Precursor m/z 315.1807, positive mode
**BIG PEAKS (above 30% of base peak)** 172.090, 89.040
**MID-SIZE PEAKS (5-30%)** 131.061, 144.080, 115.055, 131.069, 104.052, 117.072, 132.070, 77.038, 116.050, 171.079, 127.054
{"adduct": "[M+H]+", "candidate_formulas": "C10H19FN10O (+2.2 ppm), C14H28F2O3S (+2.2 ppm), C17H22N4O2 (-2.7 ppm), C10H27FN6S2 (+3.7 ppm), C15H21F3N4 (+5.1 ppm); 29 CHNOPSFCl formulas within 10 ppm", "formula": "C17H22N4O2", "rdbe": "9", "smiles": "Cc1nc(-c2cccc(CNC(=O)C3CCC(O)CC3)c2)n[nH]1", "name": "4-hydroxy-N-{[3-(5-methyl-1H-1,2,4-triazol-3-yl)phenyl]methyl}cyclohexane-1-carboxamide", "instrument": "Bruker timsTOF Pro 2", "collision_energy": "60 eV", "ccs": "170.1"}
